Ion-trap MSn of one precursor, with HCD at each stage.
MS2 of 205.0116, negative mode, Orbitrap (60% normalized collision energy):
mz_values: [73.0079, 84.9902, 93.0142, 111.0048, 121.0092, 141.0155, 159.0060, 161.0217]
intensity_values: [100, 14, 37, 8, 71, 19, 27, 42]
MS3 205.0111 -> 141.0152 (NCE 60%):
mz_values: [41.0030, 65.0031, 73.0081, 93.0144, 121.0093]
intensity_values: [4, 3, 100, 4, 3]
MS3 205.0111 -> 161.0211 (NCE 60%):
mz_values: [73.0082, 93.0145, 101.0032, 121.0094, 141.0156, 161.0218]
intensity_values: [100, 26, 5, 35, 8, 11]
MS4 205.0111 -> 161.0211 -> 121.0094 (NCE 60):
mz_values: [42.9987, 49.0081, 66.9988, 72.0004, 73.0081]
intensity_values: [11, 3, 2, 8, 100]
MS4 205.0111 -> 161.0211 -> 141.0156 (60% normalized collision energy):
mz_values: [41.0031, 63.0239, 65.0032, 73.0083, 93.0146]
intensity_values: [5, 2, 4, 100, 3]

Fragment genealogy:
C8H4F3O3- -(CHFO2)-> C7H3F2O-
C8H4F3O3- -(CO2)-> C7H4F3O- -(F2H2)-> C7H2FO-
C8H4F3O3- -(CO2)-> C7H4F3O- -(FH)-> C7H3F2O-
Ion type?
[M-H]-
Top-ranked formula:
C8H5F3O3
Connectivity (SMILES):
C(=O)(O)c1cc(O)cc(C(F)(F)F)c1
